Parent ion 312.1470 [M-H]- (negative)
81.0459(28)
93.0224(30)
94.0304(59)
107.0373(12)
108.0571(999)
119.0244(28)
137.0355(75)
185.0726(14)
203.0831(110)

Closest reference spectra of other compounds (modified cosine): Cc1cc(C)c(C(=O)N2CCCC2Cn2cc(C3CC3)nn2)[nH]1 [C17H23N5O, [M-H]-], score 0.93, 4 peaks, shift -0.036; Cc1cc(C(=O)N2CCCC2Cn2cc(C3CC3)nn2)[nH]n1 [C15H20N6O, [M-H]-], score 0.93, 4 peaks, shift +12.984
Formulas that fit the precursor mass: C16H19N5O2 (+1.3 ppm), C11H20ClN9 (+4.0 ppm), C13H25F2NO3S (+6.2 ppm); 27 CHNOPSFCl formulas within 10 ppm
Which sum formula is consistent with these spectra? C16H19N5O2
Top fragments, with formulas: 203.0831 C11H11N2O2-, 137.0355 C6H5N2O2-, 108.0571 C5H6N3-, 94.0304 C5H4NO-
So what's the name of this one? 2-[(2S)-2-[(4-cyclopropyl-1H-1,2,3-triazol-1-yl)methyl]pyrrolidine-1-carbonyl]pyridin-3-ol
Please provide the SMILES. O=C(c1ncccc1O)N1CCCC1Cn1cc(C2CC2)nn1
Which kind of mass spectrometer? Bruker timsTOF Pro 2
Collision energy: 40 eV
Collision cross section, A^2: 172.1
